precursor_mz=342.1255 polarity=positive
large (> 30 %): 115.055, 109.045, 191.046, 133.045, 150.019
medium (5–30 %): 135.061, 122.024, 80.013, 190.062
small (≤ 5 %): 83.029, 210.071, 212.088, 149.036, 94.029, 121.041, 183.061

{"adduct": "[M+H]+", "candidate_formulas": "C18H16FN3O3 (+1.9 ppm), C17H21ClFNO3 (-3.4 ppm), C14H20F4NO2P (+4.2 ppm), C14H22ClF2NO4 (-6.8 ppm); 65 CHNOPSFCl formulas within 10 ppm", "formula": "C18H16FN3O3", "fragments": "191.046 C9H7N2O3+; 115.055 C9H7+; 109.045 C7H6F+", "diagnostic_ions": "109.045 = fluorobenzyl", "smiles": "Cc1oc2ncn(C)c(=O)c2c1C(=O)NC1CC1c1ccc(F)cc1", "instrument": "Bruker timsTOF Pro 2", "collision_energy": "60 eV", "ccs": "182.3"}
